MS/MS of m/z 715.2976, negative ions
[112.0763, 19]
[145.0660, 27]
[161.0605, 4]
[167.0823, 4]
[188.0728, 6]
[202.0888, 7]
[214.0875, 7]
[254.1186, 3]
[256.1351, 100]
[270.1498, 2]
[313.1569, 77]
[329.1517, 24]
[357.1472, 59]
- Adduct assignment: [2M-H]-
- What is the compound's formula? C19H22N2O5
- Annotate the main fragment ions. 357.1472 C19H21N2O5-; 313.1569 C18H21N2O3-; 256.1351 C16H18NO2-
- From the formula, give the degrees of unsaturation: 10
- Identify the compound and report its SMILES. CNC(=O)C1CCC(C(=O)O)N(C(=O)c2coc3cc(C)c(C)cc23)C1
- Give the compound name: (2S,5S)-1-(5,6-dimethyl-1-benzofuran-3-carbonyl)-5-(methylcarbamoyl)piperidine-2-carboxylic acid
- Which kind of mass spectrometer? Bruker timsTOF Pro 2
- Collision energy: 60 eV
- Collision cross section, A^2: 244.8
